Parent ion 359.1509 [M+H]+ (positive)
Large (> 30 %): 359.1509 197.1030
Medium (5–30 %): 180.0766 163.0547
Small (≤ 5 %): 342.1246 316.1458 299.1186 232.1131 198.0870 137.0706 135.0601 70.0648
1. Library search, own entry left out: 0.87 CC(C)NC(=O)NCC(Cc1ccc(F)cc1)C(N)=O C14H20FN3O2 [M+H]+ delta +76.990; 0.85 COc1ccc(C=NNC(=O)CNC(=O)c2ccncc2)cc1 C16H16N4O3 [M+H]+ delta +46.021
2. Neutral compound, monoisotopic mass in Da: 358.1441
3. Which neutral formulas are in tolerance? C18H19FN4O3 (-1.4 ppm), C12H20FN8O2P (+1.5 ppm), C17H27Cl2F3 (-1.6 ppm), C11H16F2N10O2 (+2.9 ppm); 40 CHNOPSFCl formulas within 5 ppm
4. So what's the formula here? C18H19FN4O3
5. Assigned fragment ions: 197.1030 C8H13N4O2+, 180.0766 C8H10N3O2+, 135.0601 C9H8F+
6. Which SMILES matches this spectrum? O=C(CC=Cc1ccccc1F)NC1CCN(c2cc(=O)[nH]c(=O)[nH]2)C1
7. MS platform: Orbitrap ID-X
8. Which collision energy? 20% (normalized)
